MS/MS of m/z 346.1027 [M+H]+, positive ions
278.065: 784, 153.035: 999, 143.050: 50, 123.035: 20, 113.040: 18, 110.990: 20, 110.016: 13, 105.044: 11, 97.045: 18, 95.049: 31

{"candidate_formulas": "C11H16ClN7O4 (+0.6 ppm), C17H16FN3O2S (+2.0 ppm), C10H20ClN3O8 (+4.4 ppm); 37 CHNOPSFCl formulas within 5 ppm", "formula": "C17H16FN3O2S", "fragments": "278.065 C14H13FNO2S+, 153.035 C8H6FO2+", "smiles": "COc1ccc(C(=O)NCC(c2cccs2)n2cccn2)cc1F", "instrument": "Orbitrap ID-X", "collision_energy": "stepped or merged NCE 15/20/60"}
